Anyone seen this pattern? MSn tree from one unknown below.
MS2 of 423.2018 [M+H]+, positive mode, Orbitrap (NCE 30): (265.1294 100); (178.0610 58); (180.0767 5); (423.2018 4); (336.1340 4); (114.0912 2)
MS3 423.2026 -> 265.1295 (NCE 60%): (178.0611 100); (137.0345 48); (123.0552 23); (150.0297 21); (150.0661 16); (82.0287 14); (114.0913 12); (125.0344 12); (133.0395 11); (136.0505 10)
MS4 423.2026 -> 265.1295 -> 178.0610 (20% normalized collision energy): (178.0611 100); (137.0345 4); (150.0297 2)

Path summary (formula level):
C23H27N4O4+ -(C11H10O)-> C12H17N4O3+ -(C4H9NO)-> C8H8N3O2+
1. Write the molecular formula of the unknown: C23H26N4O4
2. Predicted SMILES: COc1ccc2ccccc2c1C1NC(=O)NC2=C1C(=O)N(CCN1CCOCC1)C2
